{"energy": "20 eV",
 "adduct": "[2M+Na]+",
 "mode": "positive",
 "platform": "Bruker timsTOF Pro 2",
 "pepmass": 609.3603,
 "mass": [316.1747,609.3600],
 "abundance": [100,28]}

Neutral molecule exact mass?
293.1852
What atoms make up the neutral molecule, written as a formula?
C14H23N5O2
Can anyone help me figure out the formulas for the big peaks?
316.1747 C14H23N5NaO2+
